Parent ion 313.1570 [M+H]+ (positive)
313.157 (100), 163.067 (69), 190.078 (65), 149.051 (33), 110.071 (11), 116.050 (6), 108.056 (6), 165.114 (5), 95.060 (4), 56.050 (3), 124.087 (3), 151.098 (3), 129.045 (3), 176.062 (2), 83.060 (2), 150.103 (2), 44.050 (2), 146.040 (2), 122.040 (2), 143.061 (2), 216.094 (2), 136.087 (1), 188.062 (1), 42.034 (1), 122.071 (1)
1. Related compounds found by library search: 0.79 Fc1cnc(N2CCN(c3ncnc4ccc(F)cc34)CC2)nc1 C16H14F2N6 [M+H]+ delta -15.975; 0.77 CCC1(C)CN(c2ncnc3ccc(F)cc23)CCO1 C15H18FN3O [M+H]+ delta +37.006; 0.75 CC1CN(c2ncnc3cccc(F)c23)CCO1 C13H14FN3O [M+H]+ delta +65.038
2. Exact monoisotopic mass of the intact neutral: 312.1499
3. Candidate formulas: C12H22F2N2O5 (+0.1 ppm), C16H17FN6 (-0.5 ppm), C14H26ClFO4 (-2.1 ppm); 19 CHNOPSFCl formulas within 5 ppm
4. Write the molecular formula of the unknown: C16H17FN6
5. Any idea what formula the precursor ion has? C16H18FN6+
6. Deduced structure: Cn1cc(N2CCN(c3ncnc4c(F)cccc34)CC2)cn1
7. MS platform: Orbitrap ID-X
8. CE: NCE 20/45/60 merged
